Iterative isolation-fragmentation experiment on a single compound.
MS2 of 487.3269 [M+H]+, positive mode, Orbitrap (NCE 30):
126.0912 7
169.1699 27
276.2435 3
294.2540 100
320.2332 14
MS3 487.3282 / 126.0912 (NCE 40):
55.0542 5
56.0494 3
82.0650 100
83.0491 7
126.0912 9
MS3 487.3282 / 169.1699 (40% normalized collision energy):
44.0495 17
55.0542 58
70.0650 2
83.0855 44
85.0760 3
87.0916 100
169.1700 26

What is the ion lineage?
C27H43N4O4+, minus C20H31N3O3 gives C7H12NO+
C27H43N4O4+, minus C17H22N2O4 gives C10H21N2+
Proposed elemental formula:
C27H42N4O4
Enter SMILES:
CCOC(=O)c1c(C)[nH]c(C(=O)N2CCC(CC(=O)N3CCN(C4CCCCC4)CC3)CC2)c1C
